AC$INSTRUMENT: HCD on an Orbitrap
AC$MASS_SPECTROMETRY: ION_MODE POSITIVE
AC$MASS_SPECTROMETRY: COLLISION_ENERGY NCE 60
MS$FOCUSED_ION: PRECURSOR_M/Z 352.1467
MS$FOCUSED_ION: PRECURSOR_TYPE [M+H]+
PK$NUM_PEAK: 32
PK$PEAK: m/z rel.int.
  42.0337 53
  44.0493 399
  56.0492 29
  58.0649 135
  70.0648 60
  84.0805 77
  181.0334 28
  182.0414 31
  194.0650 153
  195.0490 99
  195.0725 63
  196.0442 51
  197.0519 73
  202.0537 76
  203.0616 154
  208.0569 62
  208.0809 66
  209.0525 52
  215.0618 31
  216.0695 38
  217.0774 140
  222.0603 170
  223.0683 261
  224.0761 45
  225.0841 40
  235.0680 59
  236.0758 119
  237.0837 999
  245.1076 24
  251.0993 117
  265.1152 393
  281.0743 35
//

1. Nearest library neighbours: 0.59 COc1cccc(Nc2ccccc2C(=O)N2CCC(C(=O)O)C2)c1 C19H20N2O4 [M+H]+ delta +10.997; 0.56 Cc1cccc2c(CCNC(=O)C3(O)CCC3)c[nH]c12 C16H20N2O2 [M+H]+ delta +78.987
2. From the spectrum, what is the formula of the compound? C17H19F2N3O3
3. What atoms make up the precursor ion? C17H20F2N3O3+
4. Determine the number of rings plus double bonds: 9
5. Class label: Organoheterocyclic compounds > Quinolines and derivatives > Quinoline carboxylic acids
6. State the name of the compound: lomefloxacin
7. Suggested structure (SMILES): c1(F)cc2c(=O)c(C(=O)O)cn(CC)c2c(F)c1N1CCNC(C)C1
